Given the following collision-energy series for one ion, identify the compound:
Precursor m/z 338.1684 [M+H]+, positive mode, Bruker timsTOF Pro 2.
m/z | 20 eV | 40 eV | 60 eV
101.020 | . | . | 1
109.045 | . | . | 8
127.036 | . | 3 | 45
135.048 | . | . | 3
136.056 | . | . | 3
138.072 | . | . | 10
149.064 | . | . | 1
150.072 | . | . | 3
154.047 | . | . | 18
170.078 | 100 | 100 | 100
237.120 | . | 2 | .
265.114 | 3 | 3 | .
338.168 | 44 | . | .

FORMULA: C17H21F2N3O2
SMILES: CN(C)C(C(=O)N1CCN(C2CC2)C(=O)C1)c1c(F)cccc1F
